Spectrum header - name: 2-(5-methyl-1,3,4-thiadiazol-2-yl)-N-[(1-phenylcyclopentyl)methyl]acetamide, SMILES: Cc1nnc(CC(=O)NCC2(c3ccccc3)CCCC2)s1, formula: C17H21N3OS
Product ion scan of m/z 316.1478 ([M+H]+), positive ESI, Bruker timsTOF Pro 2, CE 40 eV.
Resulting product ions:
[81.0704]=9 [C6H9+]
[91.0546]=100 [C7H7+]
[113.0172]=23 [C4H5N2S+]
[115.0327]=9 [C4H7N2S+]
[117.0702]=12 [C9H9+]
[140.0279]=5 [C5H6N3S+]
[141.0119]=38 [C5H5N2OS+]
[158.0384]=19 [C5H8N3OS+]
